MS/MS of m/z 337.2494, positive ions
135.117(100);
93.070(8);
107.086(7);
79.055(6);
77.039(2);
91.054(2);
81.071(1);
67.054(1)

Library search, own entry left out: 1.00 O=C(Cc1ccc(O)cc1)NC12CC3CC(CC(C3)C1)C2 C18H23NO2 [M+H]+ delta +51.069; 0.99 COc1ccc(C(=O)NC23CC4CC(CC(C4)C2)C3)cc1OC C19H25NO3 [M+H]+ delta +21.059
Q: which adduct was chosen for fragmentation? [M+H]+
Which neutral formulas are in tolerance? C12H32N8OS (+0.4 ppm), C19H32N2O3 (+2.5 ppm), C16H36N2O3S (-7.6 ppm), C17H31F3N2O (+9.7 ppm); 16 CHNOPSFCl formulas within 10 ppm
Empirical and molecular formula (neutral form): C19H32N2O3
Assigned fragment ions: 135.117 C10H15+, 107.086 C8H11+, 93.070 C7H9+, 79.055 C6H7+
Predicted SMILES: CC(C)C(NC(=O)C12CC3CC(CC(C3)C1)C2)C(=O)NCCCO
MS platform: Bruker timsTOF Pro 2
CE: 60 eV
CCS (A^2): 186.7
